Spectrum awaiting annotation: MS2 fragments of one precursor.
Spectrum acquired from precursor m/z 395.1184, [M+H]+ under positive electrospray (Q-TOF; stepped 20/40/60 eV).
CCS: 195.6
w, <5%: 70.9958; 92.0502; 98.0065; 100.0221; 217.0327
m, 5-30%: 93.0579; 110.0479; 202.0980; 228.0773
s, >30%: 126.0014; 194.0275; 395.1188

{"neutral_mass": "394.1100", "precursor_ion": "C20H19N4O3S+", "fragments": "228.0773 C12H10N3O2+; 202.0980 C11H12N3O+; 194.0275 C9H8NO2S+; 126.0014 C5H4NOS+; 110.0479 C5H6N2O+; 100.0221 C4H6NS+; 93.0579 C6H7N+; 92.0502 C6H6N+", "formula": "C20H18N4O3S", "rdbe": "14", "groups": "amide, pyridine, thiophene", "smiles": "O=C(Nc1ncccc1OCc1ccncc1)c1ccc(NC(=O)C2CC2)s1"}
